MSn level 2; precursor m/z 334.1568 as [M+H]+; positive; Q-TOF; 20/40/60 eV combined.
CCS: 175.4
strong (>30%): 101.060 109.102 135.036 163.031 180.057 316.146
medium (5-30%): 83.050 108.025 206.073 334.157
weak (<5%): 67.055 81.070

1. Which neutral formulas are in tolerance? C10H26ClFN5O2P (-0.4 ppm), C17H20FN3O3 (+2.0 ppm), C12H20F5N3O2 (+5.9 ppm), C15H28NO3PS (-9.7 ppm); 47 CHNOPSFCl formulas within 10 ppm
2. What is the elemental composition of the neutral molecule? C17H20FN3O3
3. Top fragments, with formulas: 316.146 C17H19FN3O2+; 180.057 C8H7FN3O+; 163.031 C8H4FN2O+; 135.036 C7H4FN2+; 109.102 C8H13+
4. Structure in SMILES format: CC(NC(=O)c1ncc2c(F)cccn12)C1CC(C(=O)O)C1(C)C
